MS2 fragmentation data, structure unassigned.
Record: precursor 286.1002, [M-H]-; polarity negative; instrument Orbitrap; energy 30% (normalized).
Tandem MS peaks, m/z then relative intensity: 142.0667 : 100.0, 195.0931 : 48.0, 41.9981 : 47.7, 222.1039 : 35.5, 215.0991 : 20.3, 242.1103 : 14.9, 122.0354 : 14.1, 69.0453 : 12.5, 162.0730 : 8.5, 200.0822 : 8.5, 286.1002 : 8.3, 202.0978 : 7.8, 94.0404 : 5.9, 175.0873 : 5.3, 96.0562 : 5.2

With [M-H]- as the ion type, we get M = 286.1002 + 1.0073 = 287.1075.
Formula: C12H15F2N3O3, -2.3 ppm, RDBE 6 (one of 16 candidates at 5 ppm).
With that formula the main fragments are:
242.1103 C11H14F2N3O-, loss of carbon dioxide (CO2)
222.1039 C11H13FN3O-, loss of CHFO2
200.0822 C11H10N3O-, loss of CH4F2O2
195.0931 C10H12FN2O-, loss of C2H2FNO2
122.0354 C5H4N3O-, loss of C7H10F2O2
69.0453 C3H5N2-, loss of C9H9F2NO3
41.9981 CNO-, loss of C11H14F2N2O2; cyanate
Fragment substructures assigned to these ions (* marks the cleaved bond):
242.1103 *Cn1cc(NC(=O)C2CCC(F)(F)CC2)cn1
69.0453 *c1cnn(*)c1
Result: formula C12H15F2N3O3, SMILES O=C(O)Cn1cc(NC(=O)C2CCC(F)(F)CC2)cn1
